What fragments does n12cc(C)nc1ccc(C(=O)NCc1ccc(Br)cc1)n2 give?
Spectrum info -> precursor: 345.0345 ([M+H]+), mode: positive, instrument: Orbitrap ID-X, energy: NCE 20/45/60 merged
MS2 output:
56.049 47
90.046 56 C7H6+
134.071 389 C7H8N3+
168.965 932 C7H6Br+
345.034 999 C15H14BrN4O+
